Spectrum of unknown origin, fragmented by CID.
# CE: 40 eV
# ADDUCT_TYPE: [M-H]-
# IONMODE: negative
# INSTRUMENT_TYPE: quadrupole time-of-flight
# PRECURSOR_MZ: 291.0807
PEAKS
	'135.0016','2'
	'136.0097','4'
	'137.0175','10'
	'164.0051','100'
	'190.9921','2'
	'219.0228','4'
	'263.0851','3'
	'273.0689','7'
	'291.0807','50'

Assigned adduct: [M-H]-. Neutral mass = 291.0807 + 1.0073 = 292.0880 Da.
formula_candidates=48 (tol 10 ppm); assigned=C14H16N2O3S; error=-0.6 ppm; rdbe=8
Formulas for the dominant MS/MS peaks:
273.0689 C14H13N2O2S-, loss of water (H2O)
219.0228 C10H7N2O2S-, loss of C4H8O
164.0051 C7H4N2OS-, loss of C7H11O2
137.0175 C6H5N2S-, loss of C8H10O3
136.0097 C6H4N2S-, loss of C8H11O3
We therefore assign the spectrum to O=C(Nc1ccc2[nH]c(=O)sc2c1)C1CCC(O)CC1, a compound of formula C14H16N2O3S.
